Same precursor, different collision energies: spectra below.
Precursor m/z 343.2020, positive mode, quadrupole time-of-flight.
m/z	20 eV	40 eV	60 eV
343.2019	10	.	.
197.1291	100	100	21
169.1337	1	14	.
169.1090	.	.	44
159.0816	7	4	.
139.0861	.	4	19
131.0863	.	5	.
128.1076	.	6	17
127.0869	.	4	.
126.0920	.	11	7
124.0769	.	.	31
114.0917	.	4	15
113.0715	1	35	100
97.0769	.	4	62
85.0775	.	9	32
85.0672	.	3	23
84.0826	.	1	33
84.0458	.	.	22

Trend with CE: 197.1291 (C10H17N2O2+) dominant early, 113.0715 (C5H9N2O+) dominant late.
Q: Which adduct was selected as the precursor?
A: [M+H]+
Q: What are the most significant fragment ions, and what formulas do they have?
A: 197.1291 C10H17N2O2+, 169.1337 C9H17N2O+, 169.1090 C9H15NO2+, 139.0861 C7H11N2O+, 128.1076 C7H14NO+, 126.0920 C7H12NO+, 124.0769 C7H10NO+, 114.0917 C6H12NO+
Q: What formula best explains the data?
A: C20H26N2O3
Q: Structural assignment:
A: O=C1C(N2CC=C(c3ccc(O)cc3)CC2)CCN1C1CCOCC1
